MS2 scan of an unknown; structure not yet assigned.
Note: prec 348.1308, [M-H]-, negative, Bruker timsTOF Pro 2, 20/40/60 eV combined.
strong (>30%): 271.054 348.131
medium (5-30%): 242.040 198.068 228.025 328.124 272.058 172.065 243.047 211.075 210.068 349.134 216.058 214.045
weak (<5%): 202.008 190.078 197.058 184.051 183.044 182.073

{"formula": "C16H20FN5OS", "groups": "amide, thioether, benzene ring, aryl fluoride", "smiles": "CC(C)(C)SCC(=O)Nc1cc(-n2nnnc2C2CC2)ccc1F"}
